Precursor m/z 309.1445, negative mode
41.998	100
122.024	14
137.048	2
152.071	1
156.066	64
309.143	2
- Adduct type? [M-H]-
- Predicted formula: C15H22N2O5
- Top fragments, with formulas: 156.066 C7H10NO3-, 41.998 CNO-
- RDB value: 6
- Moieties: alcohol; methoxy; urea; benzene ring
- SMILES: COc1ccc(NC(=O)NCC2(O)CCOCC2)c(OC)c1
- MS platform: Orbitrap ID-X, MSn scans merged into one pseudo-MS2
- CE: NCE 15/20/40/60 merged
